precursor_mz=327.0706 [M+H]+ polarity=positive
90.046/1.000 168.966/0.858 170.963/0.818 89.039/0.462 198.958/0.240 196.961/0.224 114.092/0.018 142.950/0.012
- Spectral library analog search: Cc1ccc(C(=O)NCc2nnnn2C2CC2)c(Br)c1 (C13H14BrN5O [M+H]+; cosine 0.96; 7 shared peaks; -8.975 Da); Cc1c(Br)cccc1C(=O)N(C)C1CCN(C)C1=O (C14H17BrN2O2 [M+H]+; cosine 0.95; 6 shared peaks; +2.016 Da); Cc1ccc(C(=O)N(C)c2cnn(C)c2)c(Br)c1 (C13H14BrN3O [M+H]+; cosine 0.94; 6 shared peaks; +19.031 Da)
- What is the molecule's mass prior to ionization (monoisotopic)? 326.0630
- Formula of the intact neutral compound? C14H19BrN2O2
- Write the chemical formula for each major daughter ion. 196.961 C8H6BrO+; 168.966 C7H6Br+; 90.046 C7H6+; 89.039 C7H5+
- Molecular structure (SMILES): Cc1cc(Br)ccc1C(=O)NCC1CN(C)CCO1
- Instrument: Bruker timsTOF Pro 2
- CE: 60 eV
- Collision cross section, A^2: 176.7
